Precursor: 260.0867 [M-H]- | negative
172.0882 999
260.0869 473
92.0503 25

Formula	C13H15N3OS
Smiles	CSCC(=O)Nc1cc(C)nn1-c1ccccc1
Instrument	Bruker timsTOF Pro 2
Collision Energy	20/40/60 eV combined
Ccs	162.1
